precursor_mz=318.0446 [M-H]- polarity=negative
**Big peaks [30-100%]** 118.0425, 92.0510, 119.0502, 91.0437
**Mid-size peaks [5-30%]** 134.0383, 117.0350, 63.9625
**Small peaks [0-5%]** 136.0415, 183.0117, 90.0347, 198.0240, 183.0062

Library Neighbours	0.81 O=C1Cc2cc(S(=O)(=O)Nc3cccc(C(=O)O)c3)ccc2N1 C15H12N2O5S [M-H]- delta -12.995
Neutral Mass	319.0514
Candidate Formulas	C15H13NO5S (+1.4 ppm), C7H13Cl2F2N7O (-2.5 ppm), C10H11ClF5N3O (+2.5 ppm), C15H14ClN3OS (-8.6 ppm), C19H13NS2 (+9.2 ppm); 71 CHNOPSFCl formulas within 10 ppm
Formula	C15H13NO5S
Fragments	183.0117 C8H7O3S-, 136.0415 C7H6NO2-, 119.0502 C8H7O-, 118.0425 C8H6O-, 117.0350 C8H5O-, 92.0510 C6H6N-, 91.0437 C6H5N-, 63.9625 O2S-
Smiles	O=C(O)c1cccc(NS(=O)(=O)c2ccc3c(c2)CCO3)c1
Name	3-(2,3-dihydro-1-benzofuran-5-sulfonamido)benzoic acid
Instrument	Bruker timsTOF Pro 2
Collision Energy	60 eV
Ccs	172.6
